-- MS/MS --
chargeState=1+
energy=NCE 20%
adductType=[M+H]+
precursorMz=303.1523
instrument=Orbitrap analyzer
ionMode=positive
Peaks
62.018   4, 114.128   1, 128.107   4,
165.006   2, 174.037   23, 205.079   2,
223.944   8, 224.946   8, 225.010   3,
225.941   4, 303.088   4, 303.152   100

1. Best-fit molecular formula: C17H22N2OS
2. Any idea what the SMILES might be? n1c(CN(C)CC2CCCCO2)csc1-c1ccccc1
